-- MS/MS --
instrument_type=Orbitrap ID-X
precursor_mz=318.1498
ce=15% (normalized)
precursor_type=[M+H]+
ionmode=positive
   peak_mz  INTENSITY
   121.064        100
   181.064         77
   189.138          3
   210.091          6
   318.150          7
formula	C21H19NO2
smiles	c1(-c2ccccc2C(=O)NCc2ccc(OC)cc2)ccccc1
